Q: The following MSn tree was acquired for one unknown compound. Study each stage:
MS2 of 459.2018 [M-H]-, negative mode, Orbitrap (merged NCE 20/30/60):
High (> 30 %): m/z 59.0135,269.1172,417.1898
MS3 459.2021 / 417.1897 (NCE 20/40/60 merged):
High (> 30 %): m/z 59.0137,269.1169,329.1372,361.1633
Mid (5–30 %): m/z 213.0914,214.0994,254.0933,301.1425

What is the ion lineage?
C25H31O8-, minus C2H2O gives C23H29O7-
- Formula: C25H32O8
- So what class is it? Diterpenoids
- Proposed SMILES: COC(=O)C1(C)CCC(OC(C)=O)C2(C)c3c(O)cc(C(C)C)cc3C(=O)C(OC(C)=O)C12
